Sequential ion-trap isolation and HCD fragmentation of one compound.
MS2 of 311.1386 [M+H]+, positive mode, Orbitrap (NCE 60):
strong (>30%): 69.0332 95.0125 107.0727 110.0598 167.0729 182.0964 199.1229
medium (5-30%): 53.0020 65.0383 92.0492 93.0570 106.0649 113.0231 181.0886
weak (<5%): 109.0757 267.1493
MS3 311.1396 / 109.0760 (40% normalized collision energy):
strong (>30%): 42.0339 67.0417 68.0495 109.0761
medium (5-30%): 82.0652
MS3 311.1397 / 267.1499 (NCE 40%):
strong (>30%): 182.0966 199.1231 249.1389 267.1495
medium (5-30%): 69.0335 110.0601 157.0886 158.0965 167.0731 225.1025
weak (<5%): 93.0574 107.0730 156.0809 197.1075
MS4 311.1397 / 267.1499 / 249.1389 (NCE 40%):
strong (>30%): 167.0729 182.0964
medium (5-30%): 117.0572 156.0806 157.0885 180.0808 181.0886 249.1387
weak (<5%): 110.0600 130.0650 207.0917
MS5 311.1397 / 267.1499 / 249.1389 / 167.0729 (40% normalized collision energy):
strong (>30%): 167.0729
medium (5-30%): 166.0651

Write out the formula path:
C18H19N2O3+, minus CO2 gives C17H19N2O+, minus H2O gives C17H17N2+, minus C5H8N gives C12H9N+
State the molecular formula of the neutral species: C18H18N2O3
Please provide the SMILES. Cc1ccc(Cc2ccccn2)cc1NC(=O)C1(C(=O)O)CC1
